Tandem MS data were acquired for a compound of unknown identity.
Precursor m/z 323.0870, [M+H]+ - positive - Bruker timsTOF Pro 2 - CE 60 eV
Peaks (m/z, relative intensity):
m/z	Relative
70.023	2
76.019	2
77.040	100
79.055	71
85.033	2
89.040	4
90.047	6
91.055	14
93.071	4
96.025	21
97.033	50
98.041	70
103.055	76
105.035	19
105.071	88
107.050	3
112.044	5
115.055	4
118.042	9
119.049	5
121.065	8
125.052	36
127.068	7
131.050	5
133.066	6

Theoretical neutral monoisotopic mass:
322.0787
Give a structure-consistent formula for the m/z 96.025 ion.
C5H3FN+
Formula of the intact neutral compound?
C15H15FN2O3S
Rings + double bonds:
9
Identify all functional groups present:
aniline nitrogen, sulfonamide, benzene ring, pyridine, aryl fluoride
Record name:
N-(5-fluoropyridin-2-yl)-N,2-dimethyl-2,3-dihydro-1-benzofuran-7-sulfonamide
What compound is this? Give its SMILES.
C1(C)Cc2cccc(S(=O)(=O)N(C)c3ccc(F)cn3)c2O1
